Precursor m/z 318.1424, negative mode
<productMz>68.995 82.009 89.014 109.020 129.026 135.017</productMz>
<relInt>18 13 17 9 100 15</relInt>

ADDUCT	[M-H]-
FORMULA	C14H20F3N3O2
PRECURSOR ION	C14H19F3N3O2-
FRAGMENTS	135.017 C4H2F3N2-, 129.026 C5H3F2N2-, 109.020 C5H2FN2-, 89.014 C5HN2-, 68.995 CF3-
SMILES	CC1(C)CC(NC(=O)Cn2ccc(C(F)(F)F)n2)C(C)(C)O1
INSTRUMENT	Orbitrap ID-X
COLLISION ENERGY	NCE 60%
